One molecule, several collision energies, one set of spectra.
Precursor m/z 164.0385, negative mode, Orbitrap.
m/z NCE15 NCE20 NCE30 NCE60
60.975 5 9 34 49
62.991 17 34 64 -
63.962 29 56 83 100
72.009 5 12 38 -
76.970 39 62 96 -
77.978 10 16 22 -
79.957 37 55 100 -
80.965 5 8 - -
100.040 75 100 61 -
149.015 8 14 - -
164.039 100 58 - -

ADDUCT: [M-H]-
FRAGMENTS: 149.015 C4H7NO3S-; 100.040 C4H6NO2-; 79.957 O3S-; 72.009 C2H2NO2-; 62.991 CH3OS-; 60.975 CHOS-
FORMULA: C5H11NO3S
CLASS: Carboxylic acids and derivatives / Amino acids, peptides, and analogues
NP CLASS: Amino acids and Peptides > Small peptides
SMILES: C[S+]([O-])CCC(N)C(=O)O
MAIN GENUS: Bombyx
